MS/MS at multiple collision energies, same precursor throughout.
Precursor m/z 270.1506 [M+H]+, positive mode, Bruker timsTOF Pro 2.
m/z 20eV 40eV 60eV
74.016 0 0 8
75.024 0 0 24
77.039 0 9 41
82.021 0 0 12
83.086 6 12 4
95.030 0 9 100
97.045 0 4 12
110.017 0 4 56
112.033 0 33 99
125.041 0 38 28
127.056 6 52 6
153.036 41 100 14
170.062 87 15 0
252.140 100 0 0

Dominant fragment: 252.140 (C14H19FNO2+) at low energy, 95.030 (C6H4F+) at high energy.
{"fragments": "252.140 C14H19FNO2+; 170.062 C8H9FNO2+; 153.036 C8H6FO2+; 127.056 C7H8FO+; 125.041 C7H6FO+; 112.033 C6H5FO+; 110.017 C6H3FO+; 97.045 C6H6F+", "formula": "C14H20FNO3", "name": "4-fluoro-N-(3-hydroxy-2,3-dimethylbutan-2-yl)-3-methoxybenzamide", "smiles": "COc1cc(C(=O)NC(C)(C)C(C)(C)O)ccc1F"}
